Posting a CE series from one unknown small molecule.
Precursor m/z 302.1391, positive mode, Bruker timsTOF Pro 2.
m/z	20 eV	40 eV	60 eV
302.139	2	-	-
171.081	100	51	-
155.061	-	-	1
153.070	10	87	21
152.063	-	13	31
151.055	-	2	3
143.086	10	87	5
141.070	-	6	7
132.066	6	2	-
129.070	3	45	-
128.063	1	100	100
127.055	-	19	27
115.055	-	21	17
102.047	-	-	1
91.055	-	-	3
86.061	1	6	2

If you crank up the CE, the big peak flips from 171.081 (C12H11O+) to 128.063 (C10H8+).
Adduct: [M+H]+
Formula: C17H19NO4
Smiles: O=C(O)C1COCCN1C(=O)C1CC12CCc1ccccc12
